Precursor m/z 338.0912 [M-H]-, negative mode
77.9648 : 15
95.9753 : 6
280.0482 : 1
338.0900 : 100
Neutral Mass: 339.0988
Formula: C12H21NO8S
Rdbe: 3
Groups: sulfonamide
Smiles: CC1(C)OC2COC3(COS(N)(=O)=O)OC(C)(C)OC3C2O1
Name: topiramate
Instrument: Orbitrap ID-X
Collision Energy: 20% (normalized)
